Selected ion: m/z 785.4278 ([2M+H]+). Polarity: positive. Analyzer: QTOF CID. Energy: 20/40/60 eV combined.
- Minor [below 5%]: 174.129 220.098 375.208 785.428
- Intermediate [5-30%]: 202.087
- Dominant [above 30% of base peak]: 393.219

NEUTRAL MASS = 392.2100
FORMULA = C24H28N2O3
SMILES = O=C1CCCN1Cc1cccc(C(=O)N2CCC(c3ccccc3)C(CO)C2)c1
